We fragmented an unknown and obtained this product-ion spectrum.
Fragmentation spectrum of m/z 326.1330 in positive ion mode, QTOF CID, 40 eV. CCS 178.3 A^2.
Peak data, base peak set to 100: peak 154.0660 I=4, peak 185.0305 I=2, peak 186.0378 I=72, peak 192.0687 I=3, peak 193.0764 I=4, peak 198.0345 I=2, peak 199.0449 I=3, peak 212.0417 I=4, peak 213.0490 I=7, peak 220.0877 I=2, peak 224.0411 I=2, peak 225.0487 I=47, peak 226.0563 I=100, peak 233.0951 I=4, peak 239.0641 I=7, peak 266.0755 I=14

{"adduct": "[M+H]+", "formula": "C18H19N3OS", "smiles": "C(C#N)Cn1cc(-c2csc(COC(C)C)n2)c2ccccc21"}
